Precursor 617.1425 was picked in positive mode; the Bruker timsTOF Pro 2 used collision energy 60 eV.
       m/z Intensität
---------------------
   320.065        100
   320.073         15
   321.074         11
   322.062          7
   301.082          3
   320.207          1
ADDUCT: [2M+Na]+
FORMULA: C14H16ClNO4
PRECURSOR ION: C28H32Cl2N2NaO8+
RDBE: 7
